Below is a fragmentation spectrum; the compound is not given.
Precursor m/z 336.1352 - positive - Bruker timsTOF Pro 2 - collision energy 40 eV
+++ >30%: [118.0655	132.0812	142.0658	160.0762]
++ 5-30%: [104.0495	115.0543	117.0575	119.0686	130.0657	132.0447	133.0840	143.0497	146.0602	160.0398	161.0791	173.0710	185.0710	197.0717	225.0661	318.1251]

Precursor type [M+H]+; M(neutral) = 336.1352 - 1.0073 = 335.1279 Da.
Mass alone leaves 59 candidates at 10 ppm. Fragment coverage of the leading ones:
C16H18FN3O4 -0.6 ppm, 98%
C19H17N3O3 +2.8 ppm, 100%
C13H18N7O2P +5.9 ppm, 100%
Fragment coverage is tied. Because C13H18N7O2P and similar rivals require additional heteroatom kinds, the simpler C19H17N3O3 is chosen (+2.8 ppm; RDBE 13).
Fragment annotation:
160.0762 C10H10NO+, loss of C9H8N2O2
146.0602 C9H8NO+, loss of C10H10N2O2
142.0658 C10H8N+, loss of C9H10N2O3
132.0812 C9H10N+, loss of C10H8N2O3
118.0655 C8H8N+, loss of C11H10N2O3
Proposed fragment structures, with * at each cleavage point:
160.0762 *CC1CC(=O)Nc2ccccc21
146.0602 *C1CC(=O)Nc2ccccc21
Final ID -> c1ccc2c(c1)C(CNC(=O)COc1ccccc1C#N)CC(=O)N2 | C19H17N3O3
This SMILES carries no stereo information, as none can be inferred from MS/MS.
